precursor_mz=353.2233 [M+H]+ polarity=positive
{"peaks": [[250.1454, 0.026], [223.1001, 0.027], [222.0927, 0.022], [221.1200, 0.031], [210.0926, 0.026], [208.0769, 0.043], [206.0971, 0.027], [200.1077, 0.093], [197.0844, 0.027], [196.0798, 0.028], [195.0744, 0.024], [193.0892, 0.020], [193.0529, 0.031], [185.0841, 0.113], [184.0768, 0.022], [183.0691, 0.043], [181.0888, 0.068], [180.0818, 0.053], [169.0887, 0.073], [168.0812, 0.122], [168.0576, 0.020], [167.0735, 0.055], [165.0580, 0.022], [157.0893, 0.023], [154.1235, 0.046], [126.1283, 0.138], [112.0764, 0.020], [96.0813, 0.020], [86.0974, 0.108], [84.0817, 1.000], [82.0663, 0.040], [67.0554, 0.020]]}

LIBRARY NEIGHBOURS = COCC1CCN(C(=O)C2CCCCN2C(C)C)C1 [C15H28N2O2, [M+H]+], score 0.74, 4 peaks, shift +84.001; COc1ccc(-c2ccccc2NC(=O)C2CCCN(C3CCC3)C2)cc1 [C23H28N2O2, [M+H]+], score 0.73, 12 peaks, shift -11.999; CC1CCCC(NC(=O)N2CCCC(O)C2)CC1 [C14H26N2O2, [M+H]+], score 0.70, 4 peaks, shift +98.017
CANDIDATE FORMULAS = C17H31F3N2S (+0.1 ppm), C20H33O3P (-2.0 ppm), C12H29FN8OS (-2.5 ppm), C22H28N2O2 (+2.7 ppm), C12H32N8S2 (-8.8 ppm); 30 CHNOPSFCl formulas within 10 ppm
FORMULA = C22H28N2O2
FRAGMENTS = 185.0841 C12H11NO+; 168.0812 C12H10N+; 126.1283 C8H16N+; 86.0974 C5H12N+; 84.0817 C5H10N+
SMILES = c1cc(OC)ccc1-c1ccccc1NC(=O)C1CCCN(C(C)C)C1
INSTRUMENT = Bruker timsTOF Pro 2
COLLISION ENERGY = 60 eV
CCS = 182.0
